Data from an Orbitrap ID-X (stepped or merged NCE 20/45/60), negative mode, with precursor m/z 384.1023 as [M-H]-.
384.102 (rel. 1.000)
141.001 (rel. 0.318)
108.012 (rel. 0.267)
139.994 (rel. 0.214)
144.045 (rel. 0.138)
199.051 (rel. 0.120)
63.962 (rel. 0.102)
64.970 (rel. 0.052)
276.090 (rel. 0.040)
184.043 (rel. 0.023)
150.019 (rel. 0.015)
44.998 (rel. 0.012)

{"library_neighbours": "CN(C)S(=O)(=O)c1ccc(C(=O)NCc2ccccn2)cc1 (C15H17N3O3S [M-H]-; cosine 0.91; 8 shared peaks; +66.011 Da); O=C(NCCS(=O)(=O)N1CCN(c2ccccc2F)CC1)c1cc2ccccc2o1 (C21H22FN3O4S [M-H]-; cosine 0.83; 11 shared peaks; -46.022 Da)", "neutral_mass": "385.1096", "formula": "C19H19N3O4S", "smiles": "CN(C)S(=O)(=O)c1ccc(C(=O)NCc2ccnc(-c3ccco3)c2)cc1"}
